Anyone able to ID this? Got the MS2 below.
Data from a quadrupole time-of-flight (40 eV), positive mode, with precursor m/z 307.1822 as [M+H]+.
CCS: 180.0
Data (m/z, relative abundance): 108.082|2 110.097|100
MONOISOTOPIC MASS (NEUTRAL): 306.1744
Propose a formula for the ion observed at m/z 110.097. C7H12N+
What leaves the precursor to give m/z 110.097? C10H12FNO2
Best-fit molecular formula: C17H23FN2O2
Total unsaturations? 7
Notes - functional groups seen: amide, tertiary amine, benzene ring, pyrrolidine, aryl fluoride
Annotation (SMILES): C1CCC2(C(=O)Nc3ccc(OC(C)C)cc3F)CCCN12
